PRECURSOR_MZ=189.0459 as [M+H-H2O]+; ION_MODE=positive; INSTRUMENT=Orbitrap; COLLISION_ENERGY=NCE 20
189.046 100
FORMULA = C10H7FN2O2
